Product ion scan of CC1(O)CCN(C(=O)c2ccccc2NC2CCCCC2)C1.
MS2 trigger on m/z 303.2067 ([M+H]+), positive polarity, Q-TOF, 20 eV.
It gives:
303.2067:345 221.1289:211 202.1233:999 184.1128:67 120.0451:65
